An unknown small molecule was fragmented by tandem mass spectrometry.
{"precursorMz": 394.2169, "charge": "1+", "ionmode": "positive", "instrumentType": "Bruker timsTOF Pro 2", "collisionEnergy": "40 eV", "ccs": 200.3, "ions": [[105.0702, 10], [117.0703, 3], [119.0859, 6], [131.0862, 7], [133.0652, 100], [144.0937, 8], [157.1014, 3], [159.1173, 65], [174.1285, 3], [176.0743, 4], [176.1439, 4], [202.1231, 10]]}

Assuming [M+H]+, what neutral mass results? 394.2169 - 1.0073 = 393.2096 Da.
Considering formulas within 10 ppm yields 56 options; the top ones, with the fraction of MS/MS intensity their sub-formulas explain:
C20H29ClFN5 +0.2 ppm, 100%
C20H31N3O3S +2.6 ppm, 100%
C21H24FN7 +4.8 ppm, 100%
Although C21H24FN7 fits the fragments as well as C20H31N3O3S does, the formula is C20H31N3O3S (+2.6 ppm, RDBE 7).
Fragment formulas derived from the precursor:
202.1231 C13H16NO+, loss of C7H16N2O2S
176.0743 C7H14NO2S+, loss of C13H18N2O
159.1173 C12H15+, loss of C8H17N3O3S
144.0937 C11H12+, loss of C9H20N3O3S
131.0862 C10H11+, loss of C10H21N3O3S
119.0859 C9H11+, loss of C11H21N3O3S
105.0702 C8H9+, loss of C12H23N3O3S
Verdict: C1CN(S(C)(=O)=O)CCC1CNC(=O)N1CCC(c2ccc(C)cc2C)C1 (formula C20H31N3O3S).
